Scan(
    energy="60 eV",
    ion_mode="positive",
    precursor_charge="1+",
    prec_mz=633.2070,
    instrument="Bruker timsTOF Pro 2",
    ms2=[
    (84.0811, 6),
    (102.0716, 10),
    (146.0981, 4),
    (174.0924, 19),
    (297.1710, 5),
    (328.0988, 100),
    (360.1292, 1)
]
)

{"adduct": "[2M+Na]+", "neutral_mass": "305.1086", "formula": "C16H19NO3S", "rdbe": "8", "smiles": "Cc1ccc2sc(C(=O)NC3(CCO)CCOC3)cc2c1"}
